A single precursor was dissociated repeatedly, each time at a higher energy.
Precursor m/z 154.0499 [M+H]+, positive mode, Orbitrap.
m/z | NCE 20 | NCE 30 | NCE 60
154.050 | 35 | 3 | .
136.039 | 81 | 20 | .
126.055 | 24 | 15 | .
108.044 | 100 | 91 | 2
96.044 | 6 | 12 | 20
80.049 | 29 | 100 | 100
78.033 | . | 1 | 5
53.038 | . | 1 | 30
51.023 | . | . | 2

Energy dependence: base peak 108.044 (C6H6NO+) at low CE -> 80.049 (C5H6N+) at high CE.
{"formula": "C7H7NO3", "smiles": "O=C(O)Cn1ccccc1=O"}
